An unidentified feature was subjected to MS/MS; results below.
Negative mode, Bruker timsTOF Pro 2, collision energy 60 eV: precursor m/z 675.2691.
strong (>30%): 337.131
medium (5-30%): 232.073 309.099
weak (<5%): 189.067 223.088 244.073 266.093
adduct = [2M-H]-
neutral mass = 338.1379
precursor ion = C36H35N8O6-
fragments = 337.131 C18H17N4O3-; 309.099 C16H13N4O3-; 244.073 C12H10N3O3-; 232.073 C11H10N3O3-
formula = C18H18N4O3
rdbe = 12
groups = amide, benzene ring, pyridine, pyrimidine
smiles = CCn1c(=O)[nH]c2cc(C(=O)NCCc3ccncc3)ccc2c1=O
name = 3-ethyl-2,4-dioxo-N-[2-(pyridin-4-yl)ethyl]-1,2,3,4-tetrahydroquinazoline-7-carboxamide
